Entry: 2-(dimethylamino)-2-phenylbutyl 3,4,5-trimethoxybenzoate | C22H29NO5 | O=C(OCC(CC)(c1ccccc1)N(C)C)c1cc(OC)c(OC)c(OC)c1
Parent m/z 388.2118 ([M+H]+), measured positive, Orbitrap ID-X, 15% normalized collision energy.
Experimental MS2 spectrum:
tall [>30%]: 46.0651 [C2H8N+],131.0854 [C10H11+],195.0651 [C10H11O4+],213.0756 [C10H13O5+],343.1538 [C20H23O5+]
medium [5-30%]: 388.2113 [C22H30NO5+]
